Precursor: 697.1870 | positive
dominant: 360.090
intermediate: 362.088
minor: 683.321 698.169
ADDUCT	[2M+Na]+
FORMULA	C16H17ClFN3O2
INSTRUMENT	Bruker timsTOF Pro 2
COLLISION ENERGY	20 eV
CCS	240.4
